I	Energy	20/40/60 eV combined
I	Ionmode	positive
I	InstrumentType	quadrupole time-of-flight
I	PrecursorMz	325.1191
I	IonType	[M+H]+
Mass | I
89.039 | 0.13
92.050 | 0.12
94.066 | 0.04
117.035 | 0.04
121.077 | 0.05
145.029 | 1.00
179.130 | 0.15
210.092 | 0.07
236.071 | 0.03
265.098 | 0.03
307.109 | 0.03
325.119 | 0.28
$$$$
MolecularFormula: C18H16N2O4
Proposed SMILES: O=C(O)CCN(Cc1cccnc1)C(=O)c1coc2ccccc12
